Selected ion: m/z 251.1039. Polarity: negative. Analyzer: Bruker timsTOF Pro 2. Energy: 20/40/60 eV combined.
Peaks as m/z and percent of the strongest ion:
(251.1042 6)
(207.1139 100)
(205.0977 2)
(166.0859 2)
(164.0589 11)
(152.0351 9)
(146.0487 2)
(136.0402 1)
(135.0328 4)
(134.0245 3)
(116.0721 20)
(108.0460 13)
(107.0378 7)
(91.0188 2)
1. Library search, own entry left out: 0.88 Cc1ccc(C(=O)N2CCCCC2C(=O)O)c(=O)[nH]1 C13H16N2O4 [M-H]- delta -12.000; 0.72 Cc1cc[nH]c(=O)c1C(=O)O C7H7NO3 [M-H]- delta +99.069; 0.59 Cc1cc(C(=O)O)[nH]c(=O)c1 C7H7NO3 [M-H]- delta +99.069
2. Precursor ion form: [M-H]-
3. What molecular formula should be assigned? C12H16N2O4
4. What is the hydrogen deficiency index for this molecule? 6
5. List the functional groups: carboxylic acid; amide; pyridine
6. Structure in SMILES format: CCCN(CC(=O)O)C(=O)c1ccc(C)[nH]c1=O
